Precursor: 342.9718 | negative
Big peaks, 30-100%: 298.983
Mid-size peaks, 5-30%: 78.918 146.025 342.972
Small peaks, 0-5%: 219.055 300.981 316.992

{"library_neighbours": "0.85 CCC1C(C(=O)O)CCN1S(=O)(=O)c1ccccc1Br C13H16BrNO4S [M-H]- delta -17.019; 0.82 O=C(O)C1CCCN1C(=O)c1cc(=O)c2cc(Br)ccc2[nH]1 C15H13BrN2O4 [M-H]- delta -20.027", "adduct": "[M-H]-", "formula": "C15H9BrN2O3", "fragments": "298.983 C14H8BrN2O-, 78.918 Br-", "groups": "carboxylic acid, benzene ring, aryl bromide", "smiles": "c1cccc(-c2nnc(-c3ccc(Br)cc3)o2)c1C(=O)O", "instrument": "Bruker timsTOF Pro 2", "collision_energy": "20 eV", "ccs": "233.1"}
